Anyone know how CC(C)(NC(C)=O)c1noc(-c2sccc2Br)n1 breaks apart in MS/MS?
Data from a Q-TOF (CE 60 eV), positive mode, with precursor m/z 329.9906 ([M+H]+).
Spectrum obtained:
INTENSE, > 30 %: 188.9010
MODERATE, 5–30 %: 81.9880 [C4H2S+] / 109.9828 / 116.9338 / 160.9064 [C4H2BrS+]
FAINT, ≤ 5 %: 77.0025 / 96.9991
